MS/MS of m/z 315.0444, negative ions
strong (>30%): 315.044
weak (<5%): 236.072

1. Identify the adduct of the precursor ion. [M-H]-
2. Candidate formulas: C15H12N2O4S (-0.3 ppm), C16H5FN6O (+2.5 ppm), C9H13N6O3PS (+2.9 ppm); 40 CHNOPSFCl formulas within 5 ppm
3. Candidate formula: C15H12N2O4S
4. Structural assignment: NS(=O)(=O)c1ccc(Nc2cc(=O)oc3ccccc23)cc1
5. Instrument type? Orbitrap ID-X
6. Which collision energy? NCE 20%
